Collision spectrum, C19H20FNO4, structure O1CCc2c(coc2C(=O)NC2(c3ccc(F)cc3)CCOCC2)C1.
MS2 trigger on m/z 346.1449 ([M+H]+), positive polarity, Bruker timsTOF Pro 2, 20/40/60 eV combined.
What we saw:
strong (>30%): 109.045 [C7H6F+] 151.040 168.066 179.087 [C11H12FO+]
medium (5-30%): 103.054 [C8H7+] 121.029 [C7H5O2+] 121.045 [C8H6F+] 123.061 [C8H8F+] 135.061 [C9H8F+] 149.077 [C10H10F+] 161.076 [C11H10F+]
weak (<5%): 146.053 [C10H7F+]
